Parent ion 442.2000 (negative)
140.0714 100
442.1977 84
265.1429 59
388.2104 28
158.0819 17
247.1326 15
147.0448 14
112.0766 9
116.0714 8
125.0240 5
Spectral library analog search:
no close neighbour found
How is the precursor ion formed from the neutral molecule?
[M+Cl]-
What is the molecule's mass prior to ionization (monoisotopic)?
407.2308
Which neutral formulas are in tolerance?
C20H35F2NO3S (+0.1 ppm), C22H33NO6 (-0.5 ppm), C17H34ClN5O4 (+1.6 ppm), C18H30ClN9 (-1.6 ppm), C23H34FNO2S (+2.9 ppm); 23 CHNOPSFCl formulas within 5 ppm
Chemical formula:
C22H33NO6
What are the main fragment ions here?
388.2104 C22H30NO5-; 265.1429 C15H21O4-; 247.1326 C15H19O3-; 158.0819 C7H12NO3-; 140.0714 C7H10NO2-
Unsaturation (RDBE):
7
How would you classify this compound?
Organoheterocyclic compounds / Naphthofurans
Assign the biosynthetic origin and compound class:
Terpenoids > Sesquiterpenoids > Drimane sesquiterpenoids
Can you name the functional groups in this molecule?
ester; lactone; amide; alcohol
SMILES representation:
CC(=O)NC(C(=O)OC1CCC(C)(C)C2CC=C3C(=O)OCC3(O)C12C)C(C)C
Name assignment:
Berkedrimane B
Which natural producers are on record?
Penicillium solitum
Instrument:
Orbitrap ID-X
CE:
merged NCE 20/30/60
